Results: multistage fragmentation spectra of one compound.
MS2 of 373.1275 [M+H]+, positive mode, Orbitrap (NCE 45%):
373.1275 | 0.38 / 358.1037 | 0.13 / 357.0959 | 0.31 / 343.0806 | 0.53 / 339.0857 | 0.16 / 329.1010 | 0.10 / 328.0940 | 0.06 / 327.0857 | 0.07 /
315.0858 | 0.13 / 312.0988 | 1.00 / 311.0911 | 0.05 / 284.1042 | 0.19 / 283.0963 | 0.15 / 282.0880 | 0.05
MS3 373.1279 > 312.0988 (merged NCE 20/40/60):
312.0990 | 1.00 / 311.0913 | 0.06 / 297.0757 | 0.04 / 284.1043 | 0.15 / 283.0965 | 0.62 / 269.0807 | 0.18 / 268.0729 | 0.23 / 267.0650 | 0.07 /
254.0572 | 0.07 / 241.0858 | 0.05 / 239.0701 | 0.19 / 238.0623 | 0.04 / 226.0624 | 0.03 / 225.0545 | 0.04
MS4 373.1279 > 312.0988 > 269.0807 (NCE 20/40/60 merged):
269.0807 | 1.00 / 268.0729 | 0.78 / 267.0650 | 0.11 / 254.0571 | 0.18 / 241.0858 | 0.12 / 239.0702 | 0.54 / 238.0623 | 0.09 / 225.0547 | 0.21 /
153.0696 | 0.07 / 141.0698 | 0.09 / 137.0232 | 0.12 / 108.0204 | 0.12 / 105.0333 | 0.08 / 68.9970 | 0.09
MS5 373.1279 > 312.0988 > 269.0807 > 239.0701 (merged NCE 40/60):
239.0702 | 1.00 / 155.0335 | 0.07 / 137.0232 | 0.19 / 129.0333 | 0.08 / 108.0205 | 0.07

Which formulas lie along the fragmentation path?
C20H21O7+ -(C2H5O2)-> C18H16O5+ -(C2H3O)-> C16H13O4+ -(CH2O)-> C15H11O3+
From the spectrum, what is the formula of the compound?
C20H20O7
Where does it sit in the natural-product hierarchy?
Shikimates and Phenylpropanoids; Flavonoids
Output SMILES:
c1(OC)cc(-c2cc(=O)c3c(OC)cc(OC)cc3o2)cc(OC)c1OC
What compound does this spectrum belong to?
5,7,3',4',5'-Pentamethoxyflavone
